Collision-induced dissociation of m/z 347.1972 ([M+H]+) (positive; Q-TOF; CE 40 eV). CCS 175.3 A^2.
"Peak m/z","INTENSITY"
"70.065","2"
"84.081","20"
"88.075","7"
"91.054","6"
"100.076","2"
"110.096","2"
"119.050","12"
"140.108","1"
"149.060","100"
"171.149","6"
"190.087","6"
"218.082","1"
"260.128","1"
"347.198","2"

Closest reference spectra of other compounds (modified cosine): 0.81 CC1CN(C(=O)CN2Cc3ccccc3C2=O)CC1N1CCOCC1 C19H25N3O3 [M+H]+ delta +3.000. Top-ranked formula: C19H26N2O4. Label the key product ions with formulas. 190.087 C11H12NO2+, 171.149 C9H19N2O+, 149.060 C9H9O2+, 119.050 C8H7O+, 91.054 C7H7+, 88.075 C4H10NO+, 84.081 C5H10N+. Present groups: amide; alcohol; tertiary amine; benzene ring; piperidine; pyrrolidine. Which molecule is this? 2-(1,3-dioxaindan-5-yl)-1-[4-(3-hydroxypyrrolidin-1-yl)piperidin-1-yl]propan-1-one. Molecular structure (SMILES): CC(C(=O)N1CCC(N2CCC(O)C2)CC1)c1ccc2c(c1)OCO2.
